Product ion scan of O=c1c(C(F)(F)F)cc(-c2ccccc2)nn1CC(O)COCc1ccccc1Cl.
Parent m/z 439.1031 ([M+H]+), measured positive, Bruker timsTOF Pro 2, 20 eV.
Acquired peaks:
high [over 30%]: 125.016	297.085 | mid [5 to 30%]: 439.104	421.093 | low [up to 5%]: 241.058	313.081
CCS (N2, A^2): 188.0
